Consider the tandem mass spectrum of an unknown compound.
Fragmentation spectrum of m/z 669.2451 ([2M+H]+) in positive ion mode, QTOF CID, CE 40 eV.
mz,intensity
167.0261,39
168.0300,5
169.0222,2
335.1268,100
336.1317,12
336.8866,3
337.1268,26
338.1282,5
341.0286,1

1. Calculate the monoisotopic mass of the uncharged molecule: 334.1197
2. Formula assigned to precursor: C32H39Cl2N8O4+
3. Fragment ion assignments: 335.1268 C16H20ClN4O2+; 167.0261 C9H8ClO+
4. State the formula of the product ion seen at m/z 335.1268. C16H20ClN4O2+
5. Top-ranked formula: C16H19ClN4O2
6. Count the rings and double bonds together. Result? 9
7. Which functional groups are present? amide, benzene ring, piperidine, aryl chloride
8. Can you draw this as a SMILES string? O=c1nc(C2CCN(C(=O)c3cc(C)c(C)cc3Cl)CC2)[nH][nH]1
